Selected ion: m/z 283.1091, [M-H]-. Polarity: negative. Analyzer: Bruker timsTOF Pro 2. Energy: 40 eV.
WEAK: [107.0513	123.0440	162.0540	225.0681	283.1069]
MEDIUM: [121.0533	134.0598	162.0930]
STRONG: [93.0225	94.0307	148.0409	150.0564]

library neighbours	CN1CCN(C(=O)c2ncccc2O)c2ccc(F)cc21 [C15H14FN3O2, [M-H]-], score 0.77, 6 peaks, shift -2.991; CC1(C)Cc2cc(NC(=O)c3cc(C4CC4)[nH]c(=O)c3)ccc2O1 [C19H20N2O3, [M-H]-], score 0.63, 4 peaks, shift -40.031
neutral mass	284.1161
candidate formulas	C16H16N2O3 (+1.0 ppm), C9H22ClN4O2P (-1.8 ppm), C11H19F3N2OS (-2.3 ppm), C11H17ClN6O (+4.0 ppm); 32 CHNOPSFCl formulas within 10 ppm
formula	C16H16N2O3
smiles	Cc1ccc2c(c1)OC(C)CN2C(=O)c1cc[nH]c(=O)c1
